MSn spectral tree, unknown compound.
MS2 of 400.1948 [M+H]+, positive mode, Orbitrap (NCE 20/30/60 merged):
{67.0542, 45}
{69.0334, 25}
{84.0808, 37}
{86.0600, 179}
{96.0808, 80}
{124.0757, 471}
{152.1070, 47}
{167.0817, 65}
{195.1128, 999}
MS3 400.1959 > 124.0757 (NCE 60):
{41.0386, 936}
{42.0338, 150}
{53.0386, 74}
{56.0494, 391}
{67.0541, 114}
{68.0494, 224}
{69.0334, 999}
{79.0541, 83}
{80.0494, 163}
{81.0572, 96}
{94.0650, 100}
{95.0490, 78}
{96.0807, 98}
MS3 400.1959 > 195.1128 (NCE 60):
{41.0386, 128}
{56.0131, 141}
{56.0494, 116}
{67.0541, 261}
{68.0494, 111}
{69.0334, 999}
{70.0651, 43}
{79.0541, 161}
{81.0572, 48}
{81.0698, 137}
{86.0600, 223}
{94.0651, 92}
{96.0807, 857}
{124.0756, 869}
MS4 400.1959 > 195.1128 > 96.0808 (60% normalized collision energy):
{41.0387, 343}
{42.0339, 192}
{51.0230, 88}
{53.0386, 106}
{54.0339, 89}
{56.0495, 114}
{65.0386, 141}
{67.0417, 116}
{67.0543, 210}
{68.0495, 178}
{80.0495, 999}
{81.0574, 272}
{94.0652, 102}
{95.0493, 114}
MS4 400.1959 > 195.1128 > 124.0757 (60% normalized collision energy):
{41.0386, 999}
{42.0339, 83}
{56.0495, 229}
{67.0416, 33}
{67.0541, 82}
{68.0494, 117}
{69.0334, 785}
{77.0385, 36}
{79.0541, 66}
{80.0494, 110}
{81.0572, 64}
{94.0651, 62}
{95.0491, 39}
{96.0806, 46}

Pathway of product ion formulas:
C18H25F3N5O2+ -(C11H15F3N4O)-> C7H10NO+
C18H25F3N5O2+ -(C8H10F3N3)-> C10H15N2O2+ -(C4H5NO2)-> C6H10N+
C18H25F3N5O2+ -(C8H10F3N3)-> C10H15N2O2+ -(C3H5NO)-> C7H10NO+
{"formula": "C18H24F3N5O2", "smiles": "O=C(Nc1cn(CC(F)(F)F)nc1C1CC1)N1CCC(N2CCCC2=O)CC1"}
